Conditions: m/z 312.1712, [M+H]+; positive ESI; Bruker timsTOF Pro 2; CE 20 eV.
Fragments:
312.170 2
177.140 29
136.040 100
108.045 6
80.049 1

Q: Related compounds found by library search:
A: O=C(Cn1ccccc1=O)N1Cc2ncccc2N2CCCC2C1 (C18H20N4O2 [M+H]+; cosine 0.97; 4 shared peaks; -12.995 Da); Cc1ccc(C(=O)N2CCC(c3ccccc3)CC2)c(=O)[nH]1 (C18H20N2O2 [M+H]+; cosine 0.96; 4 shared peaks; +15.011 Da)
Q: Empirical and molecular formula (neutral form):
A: C18H21N3O2
Q: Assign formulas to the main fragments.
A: 177.140 C11H17N2+; 136.040 C7H6NO2+; 108.045 C6H6NO+
Q: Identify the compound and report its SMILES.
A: Cc1ccccc1N1CCN(C(=O)Cn2ccccc2=O)CC1
